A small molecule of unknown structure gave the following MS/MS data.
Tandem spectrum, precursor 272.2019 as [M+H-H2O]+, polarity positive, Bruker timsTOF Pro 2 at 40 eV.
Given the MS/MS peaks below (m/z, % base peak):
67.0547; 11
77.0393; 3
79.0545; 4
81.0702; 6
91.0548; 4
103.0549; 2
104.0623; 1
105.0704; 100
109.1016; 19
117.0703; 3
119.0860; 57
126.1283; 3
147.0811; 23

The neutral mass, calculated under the [M+H-H2O]+ assumption, is 272.2019 + 17.0033 = 289.2052 Da.
Neutral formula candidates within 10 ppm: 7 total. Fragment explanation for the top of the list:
C15H28FNO3 -0.5 ppm, 18%
C18H27NO2 +3.5 ppm, 100%
C15H31NO2S -8.2 ppm, 18%
C11H24FN7O +8.8 ppm, 88%
The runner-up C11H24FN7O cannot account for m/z 147.0811, which C18H27NO2 explains as C10H11O+.
Fragments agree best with C18H27NO2, which has 6 rings plus double bonds and a +3.5 ppm error.
Proposed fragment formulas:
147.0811 C10H11O+, loss of C8H15N
119.0860 C9H11+, loss of C9H15NO
109.1016 C8H13+, loss of C10H13NO
105.0704 C8H9+, loss of C10H17NO
81.0702 C6H9+, loss of C12H17NO
79.0545 C6H7+, loss of C12H19NO
67.0547 C5H7+, loss of C13H19NO
Product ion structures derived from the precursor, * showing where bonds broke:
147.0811 *C(=O)CCc1ccc(C)cc1
119.0860 *CCc1ccc(C)cc1
109.1016 *CC1(C)CCCCC1*
105.0704 *Cc1ccc(C)cc1
Confirmed: Cc1ccc(CCC(=O)NCC2(C)CCCCC2O)cc1 (C18H27NO2).
